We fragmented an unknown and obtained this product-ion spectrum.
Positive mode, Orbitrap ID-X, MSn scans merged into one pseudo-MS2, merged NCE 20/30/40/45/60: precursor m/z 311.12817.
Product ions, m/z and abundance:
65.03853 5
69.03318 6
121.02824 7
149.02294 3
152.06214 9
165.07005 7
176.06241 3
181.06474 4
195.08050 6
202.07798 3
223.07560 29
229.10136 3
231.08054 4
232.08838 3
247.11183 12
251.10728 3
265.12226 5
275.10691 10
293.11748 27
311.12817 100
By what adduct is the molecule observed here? [M+H-H2O]+
Neutral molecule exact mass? 328.1311
Elemental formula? C19H20O5
Which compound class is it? Tetralins
Propose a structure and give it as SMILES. CC1CC(=O)C2=C(CCC3(O)C2C(=O)c2cccc(O)c2C3O)C1
Title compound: Panglimycin C
